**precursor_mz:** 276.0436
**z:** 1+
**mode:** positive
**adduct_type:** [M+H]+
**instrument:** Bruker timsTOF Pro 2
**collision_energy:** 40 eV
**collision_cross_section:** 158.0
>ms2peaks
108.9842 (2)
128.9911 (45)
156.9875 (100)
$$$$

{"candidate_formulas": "C11H11ClFNO4 (+0.9 ppm), C7H10ClN7OS (+2.6 ppm), C9H10FN3O4S (-4.7 ppm); 43 CHNOPSFCl formulas within 10 ppm", "formula": "C11H11ClFNO4", "fragments": "128.9911 C6H3ClF+", "groups": "carboxylic acid, amide, alcohol, benzene ring, aryl fluoride, aryl chloride", "name": "3-[(3-chloro-4-fluorophenyl)formamido]-2-hydroxy-2-methylpropanoic acid", "smiles": "C(NC(=O)c1ccc(F)c(Cl)c1)C(C)(O)C(=O)O"}
